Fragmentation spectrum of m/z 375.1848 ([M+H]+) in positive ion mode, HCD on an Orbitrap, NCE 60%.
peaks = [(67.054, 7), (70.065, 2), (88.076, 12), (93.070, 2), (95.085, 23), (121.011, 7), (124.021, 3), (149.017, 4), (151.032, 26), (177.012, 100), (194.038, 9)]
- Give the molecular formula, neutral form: C19H26N4O2S
- Structure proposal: CC(NC(=O)c1ccc(-c2ccn[nH]2)s1)C1(N2CCOCC2)CCCC1
